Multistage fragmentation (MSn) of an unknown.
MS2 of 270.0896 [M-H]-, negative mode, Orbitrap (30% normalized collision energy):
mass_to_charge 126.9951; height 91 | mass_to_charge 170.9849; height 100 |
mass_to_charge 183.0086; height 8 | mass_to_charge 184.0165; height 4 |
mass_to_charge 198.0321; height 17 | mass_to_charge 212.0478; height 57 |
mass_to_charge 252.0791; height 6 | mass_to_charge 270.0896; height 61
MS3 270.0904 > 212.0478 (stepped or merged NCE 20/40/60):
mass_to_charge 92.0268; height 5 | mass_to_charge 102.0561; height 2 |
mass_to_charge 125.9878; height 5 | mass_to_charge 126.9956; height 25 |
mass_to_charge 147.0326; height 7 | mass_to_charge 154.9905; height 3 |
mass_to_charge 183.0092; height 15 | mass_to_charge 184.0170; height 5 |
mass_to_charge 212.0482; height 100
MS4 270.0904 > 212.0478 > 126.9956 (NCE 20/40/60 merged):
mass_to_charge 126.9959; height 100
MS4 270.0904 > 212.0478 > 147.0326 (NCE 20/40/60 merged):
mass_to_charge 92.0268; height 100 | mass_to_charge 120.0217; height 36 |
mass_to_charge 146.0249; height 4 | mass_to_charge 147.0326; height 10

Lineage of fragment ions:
C13H17ClNO3- -(C3H6O)-> C10H11ClNO2- -(C4H7NO)-> C6H4ClO-
C13H17ClNO3- -(C3H6O)-> C10H11ClNO2- -(C2H6Cl)-> C8H5NO2-
FORMULA	C13H18ClNO3
SMILES	CCN(CC(C)(C)O)C(=O)c1cc(Cl)ccc1O
